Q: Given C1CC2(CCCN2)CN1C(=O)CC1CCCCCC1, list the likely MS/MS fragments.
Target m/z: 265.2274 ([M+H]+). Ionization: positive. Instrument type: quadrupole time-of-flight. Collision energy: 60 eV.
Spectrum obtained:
69.0702: 12 <C5H9+>, 77.0390: 8 <C6H5+>, 80.0495: 8 <C5H6N+>, 81.0700: 9 <C6H9+>, 82.0654: 38 <C5H8N+>, 98.0970: 6 <C6H12N+>, 110.0967: 100 <C7H12N+>
Ion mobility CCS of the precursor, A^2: 170.2
